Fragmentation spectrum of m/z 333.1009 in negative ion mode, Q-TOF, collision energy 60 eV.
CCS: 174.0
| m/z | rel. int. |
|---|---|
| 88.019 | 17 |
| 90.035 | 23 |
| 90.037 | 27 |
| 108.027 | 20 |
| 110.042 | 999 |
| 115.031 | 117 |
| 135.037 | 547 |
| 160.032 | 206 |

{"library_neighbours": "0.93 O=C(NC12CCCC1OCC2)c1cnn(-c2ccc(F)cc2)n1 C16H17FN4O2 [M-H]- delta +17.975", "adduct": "[M-H]-", "formula": "C15H15FN4O4", "precursor_ion": "C15H14FN4O4-", "fragments": "160.032 C8H3FN3-", "smiles": "O=C(O)CC1CN(C(=O)c2cnn(-c3ccc(F)cc3)n2)CCO1"}
